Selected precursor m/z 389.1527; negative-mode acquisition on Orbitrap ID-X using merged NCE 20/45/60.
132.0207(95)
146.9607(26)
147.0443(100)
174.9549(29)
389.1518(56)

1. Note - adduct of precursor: [M-H]-
2. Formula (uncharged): C20H26N2O4S
3. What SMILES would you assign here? COc1cccc2cc(C(=O)NCC3(N4CCOCC4)CCSCC3)oc12
